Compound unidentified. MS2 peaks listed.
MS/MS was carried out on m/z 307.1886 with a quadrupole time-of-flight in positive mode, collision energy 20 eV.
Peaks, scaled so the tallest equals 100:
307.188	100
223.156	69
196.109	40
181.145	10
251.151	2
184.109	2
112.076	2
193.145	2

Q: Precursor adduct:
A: [M+H]+
Q: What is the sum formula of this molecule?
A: C14H22N6O2
Q: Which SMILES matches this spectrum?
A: Cc1nnc(C2CN(Cc3n[nH]c(C(C)C)n3)CC(C)O2)o1
